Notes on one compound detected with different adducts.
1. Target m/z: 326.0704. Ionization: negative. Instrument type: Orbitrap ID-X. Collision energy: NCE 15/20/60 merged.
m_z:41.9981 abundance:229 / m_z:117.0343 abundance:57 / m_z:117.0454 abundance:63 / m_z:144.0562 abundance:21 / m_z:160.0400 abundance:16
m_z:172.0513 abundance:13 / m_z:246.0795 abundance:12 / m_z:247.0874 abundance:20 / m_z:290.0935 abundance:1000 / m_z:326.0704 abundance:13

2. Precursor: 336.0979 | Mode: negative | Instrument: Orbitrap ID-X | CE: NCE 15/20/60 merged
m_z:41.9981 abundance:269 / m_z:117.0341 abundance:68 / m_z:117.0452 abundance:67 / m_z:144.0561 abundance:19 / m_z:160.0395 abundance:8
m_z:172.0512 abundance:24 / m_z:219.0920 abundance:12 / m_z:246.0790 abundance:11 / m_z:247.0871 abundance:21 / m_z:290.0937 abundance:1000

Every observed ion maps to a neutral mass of 291.1010 from 326.0704 as [M+Cl]-; 291.0997 from 336.0979 as [M+HCOO]-.
Question: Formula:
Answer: C17H13N3O2
Question: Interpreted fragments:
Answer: from the [M+HCOO]- precursor, 290.0937 C17H12N3O2-, 117.0452 C7H5N2-, 117.0341 C8H5O-, 41.9981 CNO-
Question: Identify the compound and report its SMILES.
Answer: O=C(NCc1nc2ccccc2[nH]1)c1coc2ccccc12
